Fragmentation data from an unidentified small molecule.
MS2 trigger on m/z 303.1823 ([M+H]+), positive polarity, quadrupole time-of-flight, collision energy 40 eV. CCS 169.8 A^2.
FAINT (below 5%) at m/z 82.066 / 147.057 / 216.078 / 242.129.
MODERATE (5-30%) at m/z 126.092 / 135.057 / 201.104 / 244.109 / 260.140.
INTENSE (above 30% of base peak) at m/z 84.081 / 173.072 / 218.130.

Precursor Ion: C16H23N4O2+
Fragments: 218.130 C12H16N3O+; 173.072 C10H9N2O+; 84.081 C5H10N+
Formula: C16H22N4O2
Rdbe: 8
Groups: amide, primary amine, benzene ring, piperidine, imidazole
Smiles: CC(N)CC(=O)N1CCC(n2c(=O)[nH]c3ccccc32)CC1
